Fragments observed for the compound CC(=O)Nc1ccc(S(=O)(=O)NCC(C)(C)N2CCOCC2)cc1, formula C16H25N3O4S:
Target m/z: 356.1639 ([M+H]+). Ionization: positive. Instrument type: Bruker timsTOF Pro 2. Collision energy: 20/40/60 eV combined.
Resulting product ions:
S over 30% at m/z 88.076,134.061,198.023,356.164.
M 5 to 30% at m/z 93.033,108.045,269.096.
